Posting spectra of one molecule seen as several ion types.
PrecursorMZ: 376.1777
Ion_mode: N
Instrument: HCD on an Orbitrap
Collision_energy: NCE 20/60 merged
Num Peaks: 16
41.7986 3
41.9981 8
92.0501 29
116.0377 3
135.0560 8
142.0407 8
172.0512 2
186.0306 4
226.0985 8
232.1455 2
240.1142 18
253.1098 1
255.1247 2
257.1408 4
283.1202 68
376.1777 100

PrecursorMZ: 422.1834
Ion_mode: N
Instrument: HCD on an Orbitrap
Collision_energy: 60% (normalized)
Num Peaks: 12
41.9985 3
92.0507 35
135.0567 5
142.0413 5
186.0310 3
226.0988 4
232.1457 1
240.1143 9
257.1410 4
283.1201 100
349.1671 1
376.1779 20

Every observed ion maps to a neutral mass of 377.1850 from 376.1777 as [M-H]-; 377.1852 from 422.1834 as [M+HCOO]-.
Which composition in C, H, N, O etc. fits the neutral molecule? C21H23N5O2
What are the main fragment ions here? from the [M+HCOO]- precursor, 376.1779 C21H22N5O2-, 240.1143 C14H14N3O-, 142.0413 C8H4N3-, 135.0567 C7H7N2O-, 92.0507 C6H6N-
Inferred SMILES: O=C(c1ccc2nc[nH]c2c1)N1CCC(Cn2nc3c(cc2=O)CCC3)CC1
